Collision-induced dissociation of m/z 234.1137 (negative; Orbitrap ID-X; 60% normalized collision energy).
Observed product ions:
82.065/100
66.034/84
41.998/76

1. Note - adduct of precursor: [M-H]-
2. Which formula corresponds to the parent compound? C13H17NO3
3. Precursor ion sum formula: C13H16NO3-
4. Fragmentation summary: 41.998 CNO-
5. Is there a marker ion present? 41.998 = cyanate
6. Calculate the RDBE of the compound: 6
7. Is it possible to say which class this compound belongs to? Amino acids, peptides, and analogues
8. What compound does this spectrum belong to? Benzoyl-dl-leucine
9. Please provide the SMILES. CC(C)CC(NC(=O)c1ccccc1)C(=O)O
